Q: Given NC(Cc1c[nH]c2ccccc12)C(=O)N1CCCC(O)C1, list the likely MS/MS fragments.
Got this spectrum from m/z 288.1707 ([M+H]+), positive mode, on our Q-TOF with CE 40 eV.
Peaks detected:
**above 30% of base peak** 84.0809 132.0812 142.0658 159.0923 170.0606
**5-30%** 100.0758 102.0917 115.0546 117.0579 128.0712 130.0659 139.0873 144.0809
**below 5%** 82.0650 157.0973 243.1499
